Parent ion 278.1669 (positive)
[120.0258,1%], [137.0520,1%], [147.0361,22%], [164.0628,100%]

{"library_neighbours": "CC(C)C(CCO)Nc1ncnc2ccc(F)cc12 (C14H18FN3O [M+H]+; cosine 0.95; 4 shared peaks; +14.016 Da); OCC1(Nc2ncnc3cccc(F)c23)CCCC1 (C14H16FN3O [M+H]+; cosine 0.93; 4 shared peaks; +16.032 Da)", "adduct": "[M+H]+", "formula": "C15H20FN3O", "smiles": "CCC(CC(C)CO)Nc1ncnc2ccc(F)cc12", "name": "4-[(6-fluoroquinazolin-4-yl)amino]-2-methylhexan-1-ol", "instrument": "Bruker timsTOF Pro 2", "collision_energy": "40 eV", "ccs": "164.1"}
